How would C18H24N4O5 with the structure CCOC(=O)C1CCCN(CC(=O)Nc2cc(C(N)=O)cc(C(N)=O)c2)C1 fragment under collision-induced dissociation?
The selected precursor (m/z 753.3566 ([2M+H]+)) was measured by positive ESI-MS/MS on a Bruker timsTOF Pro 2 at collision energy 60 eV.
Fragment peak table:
# Large (above 30% of base peak)
170.118 [C9H16NO2+]
# Medium (5-30%)
152.072 [C8H10NO2+], 124.077 [C7H10NO+]
# Small (below 5%)
142.088 [C7H12NO2+]
